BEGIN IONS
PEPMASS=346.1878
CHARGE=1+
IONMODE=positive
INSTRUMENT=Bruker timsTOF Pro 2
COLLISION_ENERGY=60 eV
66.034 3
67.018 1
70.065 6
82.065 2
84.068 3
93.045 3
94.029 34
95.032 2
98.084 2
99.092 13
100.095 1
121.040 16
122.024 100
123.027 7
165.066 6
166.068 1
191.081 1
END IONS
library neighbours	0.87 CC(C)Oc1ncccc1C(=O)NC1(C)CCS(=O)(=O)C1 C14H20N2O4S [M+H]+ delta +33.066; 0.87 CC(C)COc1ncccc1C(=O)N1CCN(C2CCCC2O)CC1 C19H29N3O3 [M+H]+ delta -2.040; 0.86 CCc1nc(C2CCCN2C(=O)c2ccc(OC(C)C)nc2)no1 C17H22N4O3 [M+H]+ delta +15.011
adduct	[M+H]+
formula	C17H23N5O3
fragments	165.066 C8H9N2O2+, 122.024 C6H4NO2+, 121.040 C6H5N2O+, 99.092 C5H11N2+, 94.029 C5H4NO+, 70.065 C4H8N+, 66.034 C4H4N+
smiles	CC(C)(C)c1nc(CN2CCN(C(=O)c3cccnc3O)CC2)no1
name	3-{4-[(5-tert-butyl-1,2,4-oxadiazol-3-yl)methyl]piperazine-1-carbonyl}pyridin-2-ol
